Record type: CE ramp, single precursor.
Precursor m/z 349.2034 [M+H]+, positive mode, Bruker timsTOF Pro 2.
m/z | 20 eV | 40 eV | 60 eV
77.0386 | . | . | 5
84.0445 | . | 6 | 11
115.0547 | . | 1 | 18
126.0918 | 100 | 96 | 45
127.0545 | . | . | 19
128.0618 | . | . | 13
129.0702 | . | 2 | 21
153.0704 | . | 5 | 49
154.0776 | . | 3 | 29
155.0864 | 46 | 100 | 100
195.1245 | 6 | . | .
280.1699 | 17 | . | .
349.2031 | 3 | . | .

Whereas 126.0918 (C7H12NO+) is the most intense fragment under gentle conditions, 155.0864 (C12H11+) prevails under harsh ones.
1. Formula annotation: C21H24N4O
2. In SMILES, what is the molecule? CC(c1ccc2ccccc2c1)N(C(=O)CCCn1cncn1)C1CC1
